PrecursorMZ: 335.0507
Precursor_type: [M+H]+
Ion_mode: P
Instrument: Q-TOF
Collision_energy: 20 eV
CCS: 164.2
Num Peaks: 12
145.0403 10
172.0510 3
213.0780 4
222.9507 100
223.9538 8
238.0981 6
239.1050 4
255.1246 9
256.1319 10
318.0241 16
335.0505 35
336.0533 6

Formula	C14H15BrN4O
Smiles	NC12CCC1CN(C(=O)c1cccn3ncc(Br)c13)C2
